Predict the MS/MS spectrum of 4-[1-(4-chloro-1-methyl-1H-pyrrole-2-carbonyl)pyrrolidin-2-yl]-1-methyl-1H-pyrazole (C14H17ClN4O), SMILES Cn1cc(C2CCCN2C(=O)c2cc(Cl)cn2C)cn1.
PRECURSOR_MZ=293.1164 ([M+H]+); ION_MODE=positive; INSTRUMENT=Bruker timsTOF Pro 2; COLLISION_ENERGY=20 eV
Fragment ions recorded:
high (over 30%) | 135.0922 [C8H11N2+] / 142.0059 [C6H5ClNO+] / 178.0982 [C9H12N3O+] / 293.1172 [C14H18ClN4O+]
mid (5 to 30%) | 211.0637 [C10H12ClN2O+]
